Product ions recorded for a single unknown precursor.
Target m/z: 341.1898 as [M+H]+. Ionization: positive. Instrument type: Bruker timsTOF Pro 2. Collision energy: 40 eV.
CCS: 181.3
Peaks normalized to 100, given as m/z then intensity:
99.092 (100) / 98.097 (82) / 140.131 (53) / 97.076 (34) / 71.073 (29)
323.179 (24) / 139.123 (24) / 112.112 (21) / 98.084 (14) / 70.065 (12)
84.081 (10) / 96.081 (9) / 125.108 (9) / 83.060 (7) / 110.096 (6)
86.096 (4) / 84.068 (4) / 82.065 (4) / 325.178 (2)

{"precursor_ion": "C17H29N2O3S+", "formula": "C17H28N2O3S", "rdbe": "5", "smiles": "CC(C)c1ccccc1S(=O)(=O)N1CCN(CC(C)(C)O)CC1"}
